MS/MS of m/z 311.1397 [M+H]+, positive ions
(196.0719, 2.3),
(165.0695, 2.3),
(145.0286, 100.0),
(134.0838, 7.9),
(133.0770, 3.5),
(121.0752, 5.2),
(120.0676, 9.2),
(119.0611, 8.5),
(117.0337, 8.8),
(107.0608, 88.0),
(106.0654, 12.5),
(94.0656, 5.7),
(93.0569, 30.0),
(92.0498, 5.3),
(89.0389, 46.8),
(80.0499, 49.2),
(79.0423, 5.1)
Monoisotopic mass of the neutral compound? 310.1317. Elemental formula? C18H18N2O3. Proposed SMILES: O=C(c1coc2ccccc12)N(CCCO)Cc1ccncc1. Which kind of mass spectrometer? Bruker timsTOF Pro 2. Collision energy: 60 eV. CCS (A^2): 179.4.
